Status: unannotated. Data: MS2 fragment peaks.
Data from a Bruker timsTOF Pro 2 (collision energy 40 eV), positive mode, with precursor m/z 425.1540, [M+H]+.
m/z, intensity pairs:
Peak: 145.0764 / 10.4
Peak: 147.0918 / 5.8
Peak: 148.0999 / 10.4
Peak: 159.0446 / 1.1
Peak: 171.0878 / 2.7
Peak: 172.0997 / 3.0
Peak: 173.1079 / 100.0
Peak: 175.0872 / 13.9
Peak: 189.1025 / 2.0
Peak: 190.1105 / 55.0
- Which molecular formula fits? C23H24N2O4S
- Can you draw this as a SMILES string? CCOc1ccc(S(=O)(=O)N2CCCc3cccc(NC(C)=O)c32)c2ccccc12
